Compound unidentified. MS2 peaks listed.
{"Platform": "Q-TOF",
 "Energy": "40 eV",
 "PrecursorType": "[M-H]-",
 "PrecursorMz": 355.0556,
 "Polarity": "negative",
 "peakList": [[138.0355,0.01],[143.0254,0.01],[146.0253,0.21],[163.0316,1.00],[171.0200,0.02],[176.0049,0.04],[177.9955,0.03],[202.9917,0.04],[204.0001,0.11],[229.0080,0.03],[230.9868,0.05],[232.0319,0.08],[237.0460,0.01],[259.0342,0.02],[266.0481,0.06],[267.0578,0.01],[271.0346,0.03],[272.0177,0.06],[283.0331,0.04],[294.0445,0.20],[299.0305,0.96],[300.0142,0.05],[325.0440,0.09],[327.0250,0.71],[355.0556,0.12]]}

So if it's [M-H]-, the molecule itself is 355.0556 + 1.0073 = 356.0629 Da.
Elemental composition C18H13FN2O3S (-0.6 ppm, RDBE 13), picked from 145 formulas within 10 ppm.
Key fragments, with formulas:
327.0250 C16H8FN2O3S-, loss of ethylene (C2H4)
325.0440 C17H10FN2O2S-, loss of formaldehyde (CH2O)
299.0305 C15H8FN2O2S-, loss of C3H4O
230.9868 C10H3N2O3S-, loss of C8H9F
204.0001 C9H4N2O2S-, loss of C9H8FO
It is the C18H13FN2O3S compound drawn as O=C(Nc1nc(-c2ccc3c(c2)OCCO3)cs1)c1ccc(F)cc1.
